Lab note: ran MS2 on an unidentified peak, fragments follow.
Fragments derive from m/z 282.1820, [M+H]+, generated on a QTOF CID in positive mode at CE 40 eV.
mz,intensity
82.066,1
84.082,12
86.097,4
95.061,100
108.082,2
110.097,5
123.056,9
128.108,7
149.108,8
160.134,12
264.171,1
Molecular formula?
C14H23N3O3
Connectivity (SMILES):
COCC1CN(C(=O)Cc2cc(C)[nH]n2)CC(C)(C)O1
